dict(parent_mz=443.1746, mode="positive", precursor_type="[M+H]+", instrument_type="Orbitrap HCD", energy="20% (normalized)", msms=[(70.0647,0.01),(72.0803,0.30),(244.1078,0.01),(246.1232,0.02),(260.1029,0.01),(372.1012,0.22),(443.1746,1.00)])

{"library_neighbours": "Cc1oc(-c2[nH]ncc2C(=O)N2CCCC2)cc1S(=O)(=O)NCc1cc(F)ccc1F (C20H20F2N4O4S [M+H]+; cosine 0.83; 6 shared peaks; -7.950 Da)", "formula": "C22H26N4O4S", "fragments": "372.1012 C18H18N3O4S+, 72.0803 C4H10N+", "name": "2-METHYL-N-(3-PHENYLPROPYL)-5-[4-(PYRROLIDINE-1-CARBONYL)-1H-PYRAZOL-5-YL]FURAN-3-SULFONAMIDE", "smiles": "Cc1oc(-c2[nH]ncc2C(=O)N2CCCC2)cc1S(=O)(=O)NCCCc1ccccc1"}
